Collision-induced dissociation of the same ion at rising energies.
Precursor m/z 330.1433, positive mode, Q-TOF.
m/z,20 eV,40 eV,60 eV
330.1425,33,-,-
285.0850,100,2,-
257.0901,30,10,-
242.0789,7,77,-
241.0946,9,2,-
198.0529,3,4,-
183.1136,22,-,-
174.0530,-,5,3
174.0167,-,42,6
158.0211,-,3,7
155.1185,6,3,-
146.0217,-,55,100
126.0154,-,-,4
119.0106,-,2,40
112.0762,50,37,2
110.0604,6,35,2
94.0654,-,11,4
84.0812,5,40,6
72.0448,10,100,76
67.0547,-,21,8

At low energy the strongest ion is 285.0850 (C13H12F3N2O2+), but at high energy 146.0217 (C6H3F3N+) outgrows it.
1. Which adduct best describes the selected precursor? [M+H]+
2. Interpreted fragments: 285.0850 C13H12F3N2O2+, 257.0901 C12H12F3N2O+, 242.0789 C12H11F3NO+, 183.1136 C9H15N2O2+, 174.0167 C7H3F3NO+, 146.0217 C6H3F3N+, 112.0762 C6H10NO+, 110.0604 C6H8NO+
3. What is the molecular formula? C15H18F3N3O2
4. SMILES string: N(C)(C)C(=O)N1CCC(C(=O)Nc2cc(F)c(F)cc2F)CC1
5. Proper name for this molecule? N1,N1-dimethyl-N4-(2,4,5-trifluorophenyl)piperidine-1,4-dicarboxamide
